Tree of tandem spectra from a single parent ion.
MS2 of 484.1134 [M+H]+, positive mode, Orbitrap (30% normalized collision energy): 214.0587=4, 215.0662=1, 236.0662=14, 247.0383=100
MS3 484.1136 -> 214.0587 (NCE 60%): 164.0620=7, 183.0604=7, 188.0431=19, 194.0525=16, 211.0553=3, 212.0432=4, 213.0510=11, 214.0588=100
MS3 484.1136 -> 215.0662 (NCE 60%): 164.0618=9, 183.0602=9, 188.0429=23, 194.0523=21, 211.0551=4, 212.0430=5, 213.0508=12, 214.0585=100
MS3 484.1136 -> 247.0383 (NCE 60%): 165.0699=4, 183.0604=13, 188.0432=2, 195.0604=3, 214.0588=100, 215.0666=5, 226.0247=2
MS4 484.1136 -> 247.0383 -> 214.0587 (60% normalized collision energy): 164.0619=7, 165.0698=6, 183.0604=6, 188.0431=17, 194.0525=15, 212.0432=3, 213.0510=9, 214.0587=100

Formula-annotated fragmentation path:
C24H20F2N3O4S+ -(C10H12N3O4S)-> C14H8F2+
C24H20F2N3O4S+ -(C10H11N3O4)-> C14H9F2S+ -(HS)-> C14H8F2+
MolecularFormula: C24H19F2N3O4S
Give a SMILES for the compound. O=C1c2c(O)c(=O)ccn2N(C2c3ccccc3SCc3c2ccc(F)c3F)C2COCCN12
Proposed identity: Baloxavir
